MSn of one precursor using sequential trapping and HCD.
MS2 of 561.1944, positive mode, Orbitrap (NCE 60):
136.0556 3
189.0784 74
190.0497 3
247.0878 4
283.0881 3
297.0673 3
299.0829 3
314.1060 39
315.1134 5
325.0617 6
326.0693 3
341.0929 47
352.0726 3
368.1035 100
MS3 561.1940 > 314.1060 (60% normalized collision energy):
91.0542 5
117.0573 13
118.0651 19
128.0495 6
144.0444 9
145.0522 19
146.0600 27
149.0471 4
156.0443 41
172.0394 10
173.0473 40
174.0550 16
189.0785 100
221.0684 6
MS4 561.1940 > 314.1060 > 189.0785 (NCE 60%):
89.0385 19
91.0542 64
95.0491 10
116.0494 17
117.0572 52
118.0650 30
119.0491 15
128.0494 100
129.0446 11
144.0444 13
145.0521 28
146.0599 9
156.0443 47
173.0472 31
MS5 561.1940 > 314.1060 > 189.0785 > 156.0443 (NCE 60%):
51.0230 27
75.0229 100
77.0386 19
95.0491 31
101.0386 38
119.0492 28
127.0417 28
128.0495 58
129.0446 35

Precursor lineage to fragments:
C30H27F2N4O5+ -(C13H12FN2O2)-> C17H15FN2O3+ -(C6H4FNO)-> C11H11NO2+ -(CH5O)-> C10H6NO+
Which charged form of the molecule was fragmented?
[M+H]+
Candidate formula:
C30H26F2N4O5
Structural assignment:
CCOc1cn(-c2ccc(F)cc2C)nc1C(=O)Nc1ccc(Oc2ccnc3cc(OC)c(OC)cc23)c(F)c1
